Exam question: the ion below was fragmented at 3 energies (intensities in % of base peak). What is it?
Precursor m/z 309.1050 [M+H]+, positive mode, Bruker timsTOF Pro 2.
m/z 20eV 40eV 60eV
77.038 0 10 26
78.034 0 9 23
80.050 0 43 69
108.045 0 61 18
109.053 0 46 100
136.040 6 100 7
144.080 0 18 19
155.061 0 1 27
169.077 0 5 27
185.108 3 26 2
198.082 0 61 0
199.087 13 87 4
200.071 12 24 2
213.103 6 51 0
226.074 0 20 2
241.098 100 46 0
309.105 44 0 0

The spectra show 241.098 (C14H13N2O2+) as the strongest signal at low energy, with 109.053 (C6H7NO+) taking its place at high energy.
{"fragments": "241.098 C14H13N2O2+; 213.103 C13H13N2O+; 199.087 C12H11N2O+; 185.108 C12H13N2+; 109.053 C6H7NO+; 80.050 C5H6N+; 78.034 C5H4N+; 77.038 C6H5+", "formula": "C15H14F2N2O3", "smiles": "c1(C(=O)Nc2ccc(C)c(OC(F)F)c2)ccn(C)c(=O)c1"}
